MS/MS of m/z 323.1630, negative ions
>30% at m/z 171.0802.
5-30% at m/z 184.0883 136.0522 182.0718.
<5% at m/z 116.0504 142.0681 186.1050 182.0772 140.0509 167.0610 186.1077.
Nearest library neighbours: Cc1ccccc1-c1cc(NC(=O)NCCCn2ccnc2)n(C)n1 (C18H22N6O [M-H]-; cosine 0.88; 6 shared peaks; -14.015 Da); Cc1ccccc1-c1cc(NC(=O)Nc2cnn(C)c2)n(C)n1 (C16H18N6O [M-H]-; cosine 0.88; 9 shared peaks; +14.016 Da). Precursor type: [M-H]-. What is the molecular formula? C17H20N6O. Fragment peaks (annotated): 184.0883 C11H10N3-, 182.0718 C11H8N3-, 136.0522 C6H6N3O-. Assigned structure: Cc1ccccc1-c1cc(NC(=O)Nc2c(C)n[nH]c2C)n(C)n1. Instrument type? Bruker timsTOF Pro 2. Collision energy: 60 eV. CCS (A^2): 189.2.
